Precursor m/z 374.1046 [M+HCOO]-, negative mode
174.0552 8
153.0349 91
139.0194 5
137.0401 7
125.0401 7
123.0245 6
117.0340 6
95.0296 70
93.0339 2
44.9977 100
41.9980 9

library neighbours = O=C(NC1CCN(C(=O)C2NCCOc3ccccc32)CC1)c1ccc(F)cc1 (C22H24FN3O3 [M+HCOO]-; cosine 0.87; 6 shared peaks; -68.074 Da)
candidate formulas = C18H16FNO4 (+0.2 ppm), C10H18ClF2N5O3 (-0.7 ppm), C16H18F3NOS (+0.8 ppm), C10H20FN3O6S (+2.2 ppm), C13H26Cl2NO2P (-4.3 ppm); 31 CHNOPSFCl formulas within 5 ppm
formula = C18H16FNO4
diagnostic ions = 41.9980 = cyanate
smiles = O=C(Cc1ccccc1)NCC(=O)OCC(=O)c1ccc(F)cc1
instrument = Orbitrap ID-X
collision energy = NCE 60
